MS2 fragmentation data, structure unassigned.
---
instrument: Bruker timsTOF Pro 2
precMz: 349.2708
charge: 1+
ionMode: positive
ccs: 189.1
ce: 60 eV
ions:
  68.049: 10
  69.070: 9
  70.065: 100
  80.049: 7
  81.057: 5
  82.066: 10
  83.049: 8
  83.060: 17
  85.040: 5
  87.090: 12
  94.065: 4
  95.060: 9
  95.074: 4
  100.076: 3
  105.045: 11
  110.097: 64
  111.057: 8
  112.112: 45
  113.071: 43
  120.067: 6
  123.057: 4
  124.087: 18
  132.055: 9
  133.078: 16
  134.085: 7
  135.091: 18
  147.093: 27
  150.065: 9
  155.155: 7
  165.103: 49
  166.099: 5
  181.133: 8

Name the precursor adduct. [M+H]+
Which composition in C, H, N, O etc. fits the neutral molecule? C18H32N6O
Structure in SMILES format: CN(C)C(CNC(=O)NC1CCN(C2CCCC2)C1)c1cnn(C)c1
